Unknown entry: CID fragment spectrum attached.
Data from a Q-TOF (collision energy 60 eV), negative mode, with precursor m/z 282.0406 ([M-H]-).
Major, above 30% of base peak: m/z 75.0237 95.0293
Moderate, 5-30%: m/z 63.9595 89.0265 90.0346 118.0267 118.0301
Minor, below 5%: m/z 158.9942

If [M-H]- is correct, the neutral compound is 282.0406 + 1.0073 = 283.0479 Da.
Taking C13H11F2NO2S from the 43 candidates at 10 ppm (+0.1 ppm error, RDBE 8).
Main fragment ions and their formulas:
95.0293 C6H4F-, loss of C7H6FNO2S
75.0237 C6H3-, loss of C7H7F2NO2S
Here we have 3-fluoro-N-[(2-fluorophenyl)methyl]benzene-1-sulfonamide, C13H11F2NO2S, whose SMILES is O=S(=O)(NCc1ccccc1F)c1cccc(F)c1.
